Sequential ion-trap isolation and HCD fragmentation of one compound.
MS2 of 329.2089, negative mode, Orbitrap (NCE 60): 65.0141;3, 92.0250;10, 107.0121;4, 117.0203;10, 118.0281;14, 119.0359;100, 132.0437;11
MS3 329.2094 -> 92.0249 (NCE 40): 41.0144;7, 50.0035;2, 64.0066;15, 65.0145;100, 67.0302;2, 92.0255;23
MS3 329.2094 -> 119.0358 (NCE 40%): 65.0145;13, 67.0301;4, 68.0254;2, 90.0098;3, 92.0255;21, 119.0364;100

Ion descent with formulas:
C17H25N6O- -(C12H22N2O)-> C5H3N4-
Adduct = [M-H]-
Formula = C17H26N6O
Smiles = CC1CC(C)CN(C(C)(C)CNC(=O)c2ncnc3nc[nH]c23)C1
